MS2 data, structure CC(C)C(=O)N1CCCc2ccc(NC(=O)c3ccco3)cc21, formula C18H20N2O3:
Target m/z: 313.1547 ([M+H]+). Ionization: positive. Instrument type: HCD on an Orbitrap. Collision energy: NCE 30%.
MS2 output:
strong (>30%): 243.1133 [C14H15N2O2+]
medium (5-30%): 313.1551 [C18H21N2O3+] 295.1448 [C18H19N2O2+] 245.1290 [C14H17N2O2+] 175.0867 [C10H11N2O+]
weak (<5%): 150.0913
